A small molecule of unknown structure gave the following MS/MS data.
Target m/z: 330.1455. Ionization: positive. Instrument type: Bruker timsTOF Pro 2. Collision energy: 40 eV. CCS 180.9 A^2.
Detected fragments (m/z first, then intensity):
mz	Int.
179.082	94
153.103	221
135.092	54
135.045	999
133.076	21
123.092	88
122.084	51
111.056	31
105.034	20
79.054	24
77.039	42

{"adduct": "[M+H]+", "fragments": "179.082 C9H11N2O2+, 153.103 C8H13N2O+, 135.092 C8H11N2+, 135.045 C8H7O2+, 123.092 C7H11N2+, 122.084 C7H10N2+, 111.056 C5H7N2O+, 77.039 C6H5+", "diagnostic_ions": "135.045 = methylenedioxybenzyl or methoxybenzoyl, 77.039 = phenyl", "formula": "C17H19N3O4", "smiles": "Cn1ccnc1C1OCCC1C(=O)NCc1ccc2c(c1)OCO2"}
